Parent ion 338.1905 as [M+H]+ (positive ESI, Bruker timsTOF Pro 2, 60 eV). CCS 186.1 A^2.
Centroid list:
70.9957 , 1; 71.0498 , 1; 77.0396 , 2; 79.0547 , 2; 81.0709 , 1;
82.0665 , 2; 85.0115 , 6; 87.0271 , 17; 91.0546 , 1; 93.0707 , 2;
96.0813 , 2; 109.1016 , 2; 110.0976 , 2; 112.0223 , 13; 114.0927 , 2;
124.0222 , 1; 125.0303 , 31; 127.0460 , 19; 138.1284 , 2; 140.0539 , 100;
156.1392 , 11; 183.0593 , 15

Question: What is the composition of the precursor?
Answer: C17H28N3O2S+
Question: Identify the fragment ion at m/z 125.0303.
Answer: C6H7NS+
Question: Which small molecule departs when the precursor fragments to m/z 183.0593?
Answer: C9H17NO
Question: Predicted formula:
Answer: C17H27N3O2S
Question: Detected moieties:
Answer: urea, piperidine, thiazole
Question: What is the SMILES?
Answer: CCc1cnc(CCNC(=O)N2CCC(C3CCCO3)CC2)s1
